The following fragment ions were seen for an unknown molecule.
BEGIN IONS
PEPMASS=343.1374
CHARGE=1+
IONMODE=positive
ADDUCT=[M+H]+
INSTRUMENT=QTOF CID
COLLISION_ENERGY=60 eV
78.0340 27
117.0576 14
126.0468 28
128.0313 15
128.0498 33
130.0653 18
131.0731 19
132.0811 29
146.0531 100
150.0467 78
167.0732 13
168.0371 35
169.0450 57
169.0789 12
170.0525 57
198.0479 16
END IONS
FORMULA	C18H16F2N4O
SMILES	CC1CCN(C(=O)c2ccc3nnc(C(F)F)n3c2)c2ccccc21
